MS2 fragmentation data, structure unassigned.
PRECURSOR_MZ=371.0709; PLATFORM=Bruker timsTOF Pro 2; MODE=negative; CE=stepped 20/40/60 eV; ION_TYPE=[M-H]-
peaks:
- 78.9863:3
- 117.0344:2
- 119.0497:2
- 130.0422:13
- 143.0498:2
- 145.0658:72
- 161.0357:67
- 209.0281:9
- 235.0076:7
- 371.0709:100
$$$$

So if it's [M-H]-, the molecule itself is 371.0709 + 1.0073 = 372.0782 Da.
With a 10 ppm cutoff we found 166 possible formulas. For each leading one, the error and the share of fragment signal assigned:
C18H16N2O5S +0.5 ppm, 100%
C16H18F2N2O2S2 +1.1 ppm, 100%
C11H16N8O3S2 -1.3 ppm, 100%
C17H14FN4O3P -1.6 ppm, 100%
Same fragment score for C18H16N2O5S and C11H16N8O3S2; reported formula C18H16N2O5S (error +0.5 ppm, RDBE 12).
Interpretation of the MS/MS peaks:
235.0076 C11H7O4S-, loss of C7H8N2O
209.0281 C10H9O3S-, loss of C8H6N2O2
161.0357 C8H5N2O2-, loss of C10H10O3S
130.0422 C9H6O-, loss of C9H9N2O4S
Fragment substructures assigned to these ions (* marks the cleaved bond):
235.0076 *C(=O)c1oc2ccccc2c1CS(C)(=O)=O
209.0281 *c1oc2ccccc2c1CS(C)(=O)=O
161.0357 *C(=O)Nc1cccc(C(N)=O)c1
130.0422 *Cc1c(*)oc2ccccc12
Best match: O=C(N)c1cccc(NC(=O)c2oc3ccccc3c2CS(C)(=O)=O)c1 [C18H16N2O5S]
